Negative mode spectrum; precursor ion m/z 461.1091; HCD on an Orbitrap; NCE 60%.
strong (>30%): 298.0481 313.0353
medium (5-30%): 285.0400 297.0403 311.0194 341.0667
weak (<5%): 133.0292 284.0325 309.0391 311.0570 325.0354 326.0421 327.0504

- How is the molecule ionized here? [M-H]-
- So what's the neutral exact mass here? 462.1162
- Formula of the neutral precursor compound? C22H22O11
- Annotated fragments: 341.0667 C18H13O7-, 313.0353 C16H9O7-, 298.0481 C16H10O6-
- Natural-product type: Shikimates and Phenylpropanoids; Flavonoids
- Compound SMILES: OC1C(CO)OC(c2c(OC)cc3oc(-c4ccc(O)c(O)c4)cc(=O)c3c2O)C(O)C1O
- Compound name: Swertiajaponin
- In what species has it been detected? Swertia japonica, Swertia leducii, Knautia montana, among others
